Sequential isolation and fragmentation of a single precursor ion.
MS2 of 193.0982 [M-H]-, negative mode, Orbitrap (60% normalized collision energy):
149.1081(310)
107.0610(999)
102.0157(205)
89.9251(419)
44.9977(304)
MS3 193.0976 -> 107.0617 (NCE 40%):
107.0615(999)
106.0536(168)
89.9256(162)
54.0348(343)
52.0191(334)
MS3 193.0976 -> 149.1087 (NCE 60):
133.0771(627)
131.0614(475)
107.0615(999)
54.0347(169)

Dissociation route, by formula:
C10H13N2O2- -(C4H6O2)-> C6H7N2-
C10H13N2O2- -(CO2)-> C9H13N2-
Deduce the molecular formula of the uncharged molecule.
C10H14N2O2
Elucidated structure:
Cc1cn2c(n1)C(C)CC(C(=O)O)C2
